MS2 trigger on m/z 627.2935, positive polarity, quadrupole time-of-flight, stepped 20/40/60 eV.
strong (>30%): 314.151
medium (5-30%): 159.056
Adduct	[2M+H]+
Formula	C17H19N3O3
Fragments	314.151 C17H20N3O3+; 159.056 C9H7N2O+
Groups	carboxylic acid, amide, benzene ring, pyrrolidine, imidazole
Smiles	C1(C(=O)O)CN(C(=O)c2ccc3c(c2)ncn3C)CC1C1CC1
